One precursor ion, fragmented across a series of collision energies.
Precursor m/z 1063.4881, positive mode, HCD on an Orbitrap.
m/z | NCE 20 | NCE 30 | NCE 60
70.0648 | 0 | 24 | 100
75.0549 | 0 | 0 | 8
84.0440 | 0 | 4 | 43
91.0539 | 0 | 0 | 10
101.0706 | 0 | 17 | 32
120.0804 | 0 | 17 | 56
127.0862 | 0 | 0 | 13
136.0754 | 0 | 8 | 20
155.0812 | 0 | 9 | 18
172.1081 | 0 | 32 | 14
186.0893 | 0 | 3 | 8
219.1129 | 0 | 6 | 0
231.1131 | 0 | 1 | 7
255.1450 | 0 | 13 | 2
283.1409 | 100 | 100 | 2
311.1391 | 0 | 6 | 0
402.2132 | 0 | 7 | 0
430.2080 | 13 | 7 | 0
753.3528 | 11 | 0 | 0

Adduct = [M+H]+
Formula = C54H66N10O13
Name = chemerin C-terminal peptide
Smiles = CC(NC(=O)C(Cc1ccccc1)NC(=O)C(CCC(N)=O)NC(=O)CNC(=O)C1CCCN1C(=O)C(Cc1ccccc1)NC(=O)C(N)Cc1ccc(O)cc1)C(=O)NC(Cc1ccccc1)C(=O)NC(CO)C(=O)O
